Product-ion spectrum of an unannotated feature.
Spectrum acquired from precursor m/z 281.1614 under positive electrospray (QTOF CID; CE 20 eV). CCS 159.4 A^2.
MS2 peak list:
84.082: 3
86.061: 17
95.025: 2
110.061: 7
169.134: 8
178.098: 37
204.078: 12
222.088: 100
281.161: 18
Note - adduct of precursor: [M+H]+
What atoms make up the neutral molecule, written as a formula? C13H20N4O3
Structure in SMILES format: CCN(C)C(=O)N1CCC(n2ccc(C(=O)O)n2)CC1
State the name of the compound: 1-{1-[ethyl(methyl)carbamoyl]piperidin-4-yl}-1H-pyrazole-3-carboxylic acid
